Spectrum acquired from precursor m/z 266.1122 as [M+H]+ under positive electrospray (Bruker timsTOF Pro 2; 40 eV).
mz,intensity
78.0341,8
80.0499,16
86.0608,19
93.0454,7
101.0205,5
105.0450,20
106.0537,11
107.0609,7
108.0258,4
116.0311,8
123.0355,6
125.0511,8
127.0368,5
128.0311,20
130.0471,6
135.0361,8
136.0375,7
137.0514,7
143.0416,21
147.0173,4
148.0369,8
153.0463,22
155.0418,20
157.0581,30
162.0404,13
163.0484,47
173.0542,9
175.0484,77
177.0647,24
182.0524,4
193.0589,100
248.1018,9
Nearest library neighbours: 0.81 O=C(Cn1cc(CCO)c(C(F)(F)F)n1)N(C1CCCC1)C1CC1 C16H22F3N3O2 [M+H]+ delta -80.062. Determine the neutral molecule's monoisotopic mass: 265.1038. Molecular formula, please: C10H14F3N3O2. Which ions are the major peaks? 193.0589 C7H8F3N2O+, 177.0647 C9H9N2O2+, 175.0484 C7H6F3N2+, 163.0484 C6H6F3N2+, 155.0418 C7H5F2N2+, 153.0463 C7H6FN2O+, 143.0416 C6H5F2N2+, 105.0450 C6H5N2+. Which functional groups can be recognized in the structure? amide; alcohol; pyrazole; trifluoromethyl. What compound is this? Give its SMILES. CCNC(=O)Cn1cc(CCO)c(C(F)(F)F)n1.
